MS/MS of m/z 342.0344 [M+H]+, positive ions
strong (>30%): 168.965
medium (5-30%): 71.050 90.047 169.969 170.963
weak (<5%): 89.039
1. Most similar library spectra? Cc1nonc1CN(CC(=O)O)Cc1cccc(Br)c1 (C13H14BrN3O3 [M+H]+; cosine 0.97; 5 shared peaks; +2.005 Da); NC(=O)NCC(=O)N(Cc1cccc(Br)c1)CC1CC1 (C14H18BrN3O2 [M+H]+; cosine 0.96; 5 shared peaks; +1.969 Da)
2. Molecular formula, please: C14H16BrNO4
3. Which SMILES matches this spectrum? O=C(O)CN(Cc1cccc(Br)c1)C(=O)C1CCCO1
4. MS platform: Bruker timsTOF Pro 2
5. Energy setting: 40 eV
6. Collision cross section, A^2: 169.4
